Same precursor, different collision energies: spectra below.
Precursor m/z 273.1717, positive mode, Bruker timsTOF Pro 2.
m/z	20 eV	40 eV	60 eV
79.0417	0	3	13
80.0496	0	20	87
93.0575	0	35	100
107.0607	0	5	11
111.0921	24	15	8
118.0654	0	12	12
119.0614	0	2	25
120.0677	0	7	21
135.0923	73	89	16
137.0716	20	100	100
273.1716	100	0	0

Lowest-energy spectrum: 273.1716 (C15H21N4O+) on top. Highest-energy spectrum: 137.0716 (C7H9N2O+) on top.
Adduct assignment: [M+H]+
Major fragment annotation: 137.0716 C7H9N2O+, 135.0923 C8H11N2+, 120.0677 C7H8N2+, 119.0614 C7H7N2+, 118.0654 C8H8N+, 111.0921 C6H11N2+, 107.0607 C6H7N2+, 93.0575 C6H7N+
What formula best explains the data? C15H20N4O
SMILES: CCN(Cc1ccncc1)C(=O)c1c(C)nn(C)c1C
